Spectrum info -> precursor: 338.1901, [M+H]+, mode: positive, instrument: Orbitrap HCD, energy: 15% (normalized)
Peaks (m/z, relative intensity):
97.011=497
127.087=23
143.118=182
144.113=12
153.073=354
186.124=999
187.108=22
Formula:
C17H27N3O2S
Give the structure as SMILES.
CC(=O)N1CCCN(C(=O)NC(CC(C)C)c2cccs2)CC1
